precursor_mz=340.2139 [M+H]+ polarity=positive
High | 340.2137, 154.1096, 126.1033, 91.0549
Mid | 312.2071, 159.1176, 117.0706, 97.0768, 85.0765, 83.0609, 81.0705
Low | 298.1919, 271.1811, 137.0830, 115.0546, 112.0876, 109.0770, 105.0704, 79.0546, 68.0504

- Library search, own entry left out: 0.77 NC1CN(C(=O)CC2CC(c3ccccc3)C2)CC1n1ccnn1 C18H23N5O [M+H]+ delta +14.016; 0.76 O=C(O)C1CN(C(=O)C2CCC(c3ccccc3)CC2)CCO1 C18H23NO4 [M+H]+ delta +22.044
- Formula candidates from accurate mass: C16H26FN5O2 (-1.3 ppm), C19H25N5O (+2.1 ppm), C14H25F4N5 (+5.9 ppm), C16H31F2NO2S (+6.7 ppm), C17H35Cl2NO (-8.7 ppm); 21 CHNOPSFCl formulas within 10 ppm
- Proposed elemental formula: C19H25N5O
- Annotated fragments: 159.1176 C12H15+; 154.1096 C6H12N5+; 117.0706 C9H9+; 97.0768 C5H9N2+; 91.0549 C7H7+; 85.0765 C4H9N2+; 83.0609 C4H7N2+; 81.0705 C6H9+
- Rings/DBs: 10
- Please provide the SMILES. NC1CN(C(=O)C2CCC(c3ccccc3)CC2)CC1n1ccnn1
- MS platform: Bruker timsTOF Pro 2
- Which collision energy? 20/40/60 eV combined
- Collision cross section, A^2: 189.0
